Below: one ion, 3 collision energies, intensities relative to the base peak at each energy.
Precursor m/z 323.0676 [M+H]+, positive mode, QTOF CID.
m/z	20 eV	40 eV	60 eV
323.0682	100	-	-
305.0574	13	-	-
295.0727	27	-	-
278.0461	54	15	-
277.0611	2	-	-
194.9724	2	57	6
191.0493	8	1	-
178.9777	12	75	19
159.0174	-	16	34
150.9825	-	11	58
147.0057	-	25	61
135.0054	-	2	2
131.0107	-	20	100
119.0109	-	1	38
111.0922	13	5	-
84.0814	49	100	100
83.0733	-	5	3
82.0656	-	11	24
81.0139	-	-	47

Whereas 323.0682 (C12H14F3N2O3S+) is the most intense fragment under gentle conditions, 84.0814 (C5H10N+) prevails under harsh ones.
Question: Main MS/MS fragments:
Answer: 305.0574 C12H12F3N2O2S+, 295.0727 C11H14F3N2O2S+, 278.0461 C11H11F3NO2S+, 194.9724 C6H2F3O2S+, 178.9777 C6H2F3OS+, 150.9825 C5H2F3S+, 131.0107 C6H2F3+, 111.0922 C6H11N2+
Question: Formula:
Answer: C12H13F3N2O3S
Question: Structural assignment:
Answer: O=C1NCCCCC1NS(=O)(=O)c1ccc(F)c(F)c1F
